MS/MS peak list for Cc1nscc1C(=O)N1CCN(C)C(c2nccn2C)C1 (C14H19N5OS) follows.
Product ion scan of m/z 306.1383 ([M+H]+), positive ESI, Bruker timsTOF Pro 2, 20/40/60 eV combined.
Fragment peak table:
83.061: 0.814;
84.974: 0.103;
97.077: 0.061;
98.006: 0.037;
98.085: 0.376;
126.002: 1.000;
180.060: 0.026;
224.086: 0.677;
226.083: 0.039;
306.138: 0.331
Ion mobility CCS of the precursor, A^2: 166.1
